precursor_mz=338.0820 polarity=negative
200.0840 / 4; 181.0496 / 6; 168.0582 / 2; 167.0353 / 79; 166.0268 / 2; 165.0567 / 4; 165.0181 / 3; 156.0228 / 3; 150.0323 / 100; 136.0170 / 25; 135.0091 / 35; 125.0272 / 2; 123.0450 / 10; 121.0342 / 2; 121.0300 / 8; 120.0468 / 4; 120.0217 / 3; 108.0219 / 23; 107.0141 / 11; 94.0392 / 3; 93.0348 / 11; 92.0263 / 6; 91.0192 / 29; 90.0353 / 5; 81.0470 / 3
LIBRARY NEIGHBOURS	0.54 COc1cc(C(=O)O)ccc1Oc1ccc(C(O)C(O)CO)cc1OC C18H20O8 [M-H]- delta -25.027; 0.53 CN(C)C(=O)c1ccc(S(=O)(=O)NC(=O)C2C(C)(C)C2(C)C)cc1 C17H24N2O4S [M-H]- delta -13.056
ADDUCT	[M-H]-
FORMULA	C14H17N3O5S
SMILES	COC(=O)c1ccc(S(=O)(=O)NCc2ccnn2C)cc1OC
INSTRUMENT	Bruker timsTOF Pro 2
COLLISION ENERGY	60 eV
CCS	179.9
